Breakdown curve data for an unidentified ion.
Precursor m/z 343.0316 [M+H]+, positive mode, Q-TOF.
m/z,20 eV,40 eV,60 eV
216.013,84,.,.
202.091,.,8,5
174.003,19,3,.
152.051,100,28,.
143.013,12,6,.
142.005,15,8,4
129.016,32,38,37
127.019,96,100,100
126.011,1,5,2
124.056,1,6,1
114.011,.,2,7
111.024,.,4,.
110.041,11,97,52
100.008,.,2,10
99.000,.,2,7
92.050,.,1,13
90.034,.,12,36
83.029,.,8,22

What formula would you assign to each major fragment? 216.013 C8H7FNO3S+; 174.003 C6H5FNO2S+; 152.051 C8H7FNO+; 110.041 C6H5FN+; 92.050 C6H6N+; 90.034 C6H4N+
Which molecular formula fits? C14H12ClFN2O3S
Top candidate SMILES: CC(=O)Nc1cc(S(=O)(=O)Nc2cccc(Cl)c2)ccc1F
Compound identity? N-{5-[(3-chlorophenyl)sulfamoyl]-2-fluorophenyl}acetamide
